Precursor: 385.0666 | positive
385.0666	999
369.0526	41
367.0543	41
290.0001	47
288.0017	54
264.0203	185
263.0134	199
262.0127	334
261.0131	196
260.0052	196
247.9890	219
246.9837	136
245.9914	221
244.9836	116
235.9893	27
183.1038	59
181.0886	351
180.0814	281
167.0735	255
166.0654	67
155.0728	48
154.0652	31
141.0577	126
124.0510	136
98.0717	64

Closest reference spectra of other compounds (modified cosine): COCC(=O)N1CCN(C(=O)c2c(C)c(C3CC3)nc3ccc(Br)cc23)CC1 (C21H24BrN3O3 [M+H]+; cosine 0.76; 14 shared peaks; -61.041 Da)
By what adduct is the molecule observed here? [M+H]+
What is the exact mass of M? 384.0586
Provide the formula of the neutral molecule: C18H17BrN4O
Seeing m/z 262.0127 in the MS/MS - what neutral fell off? C6H7N2O
Which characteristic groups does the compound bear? amide; benzene ring; pyridine; pyrazole; aryl bromide
Best-matching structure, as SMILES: Cc1c(C2CC2)nc2ccc(Br)cc2c1C(=O)Nc1ccn(C)n1
Instrument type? Bruker timsTOF Pro 2
CE: 20/40/60 eV combined
Collision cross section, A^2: 188.0
